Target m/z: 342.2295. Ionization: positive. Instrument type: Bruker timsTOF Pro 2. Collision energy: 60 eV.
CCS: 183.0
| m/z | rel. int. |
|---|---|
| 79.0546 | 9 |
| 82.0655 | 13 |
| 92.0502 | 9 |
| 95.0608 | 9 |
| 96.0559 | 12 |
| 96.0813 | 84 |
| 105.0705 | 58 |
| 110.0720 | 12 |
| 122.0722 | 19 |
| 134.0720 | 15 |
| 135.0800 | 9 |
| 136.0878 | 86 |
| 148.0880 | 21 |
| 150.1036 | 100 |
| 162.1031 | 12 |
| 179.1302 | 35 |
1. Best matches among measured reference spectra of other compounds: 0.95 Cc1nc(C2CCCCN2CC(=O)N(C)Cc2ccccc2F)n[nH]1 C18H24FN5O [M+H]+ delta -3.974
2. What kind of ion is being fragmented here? [M+H]+
3. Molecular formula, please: C19H27N5O
4. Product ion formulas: 179.1302 C9H15N4+; 150.1036 C8H12N3+; 136.0878 C7H10N3+; 105.0705 C8H9+; 96.0813 C6H10N+
5. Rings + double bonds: 9
6. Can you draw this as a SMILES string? Cc1nc(C2CCCCN2CC(=O)N(C)Cc2ccccc2C)n[nH]1
